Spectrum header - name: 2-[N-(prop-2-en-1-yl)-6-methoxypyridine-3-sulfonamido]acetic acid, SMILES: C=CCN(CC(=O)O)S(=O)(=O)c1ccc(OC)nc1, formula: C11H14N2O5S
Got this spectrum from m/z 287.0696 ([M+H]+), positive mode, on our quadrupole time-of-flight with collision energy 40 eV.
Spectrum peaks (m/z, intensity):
data = [(77.026, 2, "C5H3N+"), (78.034, 6, "C5H4N+"), (80.049, 3, "C5H6N+"), (93.021, 4, "C5H3NO+"), (94.029, 3, "C5H4NO+"), (95.037, 9, "C5H5NO+"), (98.060, 4, "C5H8NO+"), (108.045, 12, "C6H6NO+"), (109.053, 100, "C6H7NO+"), (114.055, 2, "C5H8NO2+"), (125.048, 2), (126.055, 7), (174.022, 4, "C6H8NO3S+"), (201.033, 7, "C7H9N2O3S+")]
CCS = 158.9
